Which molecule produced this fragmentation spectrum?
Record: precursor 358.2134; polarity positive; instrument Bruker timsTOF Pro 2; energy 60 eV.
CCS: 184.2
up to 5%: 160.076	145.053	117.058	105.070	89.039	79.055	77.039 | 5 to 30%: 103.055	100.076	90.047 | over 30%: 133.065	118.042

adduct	[M+H]+
formula	C20H27N3O3
smiles	COc1ccc(-c2nc(CN3CCC(CN4CCOCC4)C3)co2)cc1
